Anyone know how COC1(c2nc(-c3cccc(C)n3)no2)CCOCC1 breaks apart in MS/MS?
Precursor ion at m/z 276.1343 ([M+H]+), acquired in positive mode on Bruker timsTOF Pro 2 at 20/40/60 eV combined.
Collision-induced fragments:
65.0389 0.04 "C5H5+"
83.0495 0.05 "C5H7O+"
85.0650 0.53 "C5H9O+"
92.0498 0.22 "C6H6N+"
115.0757 1.00 "C6H11O2+"
119.0612 0.03 "C7H7N2+"
146.0719 0.05 "C8H8N3+"
162.0665 0.04 "C8H8N3O+"
186.1029 0.06 "C11H12N3+"
214.0978 0.22 "C12H12N3O+"
244.1086 0.26 "C13H14N3O2+"
276.1350 0.38 "C14H18N3O3+"
Ion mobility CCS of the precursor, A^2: 167.3
